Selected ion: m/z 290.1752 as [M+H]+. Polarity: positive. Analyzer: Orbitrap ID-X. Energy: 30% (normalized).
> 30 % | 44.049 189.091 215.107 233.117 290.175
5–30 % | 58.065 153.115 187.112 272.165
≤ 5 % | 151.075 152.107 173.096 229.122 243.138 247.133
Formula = C17H23NO3
Name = Lycoramine
Smiles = COc1ccc2c3c1OC1CC(O)CCC31CCN(C)C2
